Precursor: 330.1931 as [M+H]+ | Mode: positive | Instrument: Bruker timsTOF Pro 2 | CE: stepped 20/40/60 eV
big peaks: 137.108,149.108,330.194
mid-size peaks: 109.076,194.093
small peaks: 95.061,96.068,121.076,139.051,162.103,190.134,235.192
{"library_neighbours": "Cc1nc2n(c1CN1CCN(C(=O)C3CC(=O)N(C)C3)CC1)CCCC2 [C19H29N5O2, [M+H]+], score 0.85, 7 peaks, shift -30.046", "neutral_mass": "329.1852", "candidate_formulas": "C11H29Cl2N7 (-1.0 ppm), C17H23N5O2 (+2.0 ppm), C11H28ClN5O4 (+8.6 ppm), C12H21F2N9 (-9.0 ppm); 26 CHNOPSFCl formulas within 10 ppm", "formula": "C17H23N5O2", "precursor_ion": "C17H24N5O2+", "rdbe": "9", "groups": "amide, tertiary amine, piperazine, imidazole", "smiles": "Cc1nc2n(c1CN1CCN(C(=O)c3ccon3)CC1)CCCC2"}
